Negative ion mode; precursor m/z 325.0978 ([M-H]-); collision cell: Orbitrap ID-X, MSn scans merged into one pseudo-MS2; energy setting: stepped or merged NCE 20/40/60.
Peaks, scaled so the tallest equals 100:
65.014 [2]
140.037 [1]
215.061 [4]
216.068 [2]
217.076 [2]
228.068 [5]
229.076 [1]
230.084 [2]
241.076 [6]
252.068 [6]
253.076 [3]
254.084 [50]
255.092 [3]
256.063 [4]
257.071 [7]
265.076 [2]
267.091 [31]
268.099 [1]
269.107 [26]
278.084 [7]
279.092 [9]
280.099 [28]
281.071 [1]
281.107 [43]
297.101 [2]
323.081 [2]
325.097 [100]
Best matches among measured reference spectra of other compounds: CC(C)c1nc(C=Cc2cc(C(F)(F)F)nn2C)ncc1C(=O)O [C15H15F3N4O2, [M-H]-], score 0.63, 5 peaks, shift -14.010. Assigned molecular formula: C21H14N2O2. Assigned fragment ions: 281.107 C20H13N2-; 280.099 C20H12N2-; 279.092 C20H11N2-; 215.061 C15H7N2-. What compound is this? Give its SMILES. N#Cc1c[nH]c2ccc(-c3ccc(-c4c(O)cccc4O)cc3)cc12.
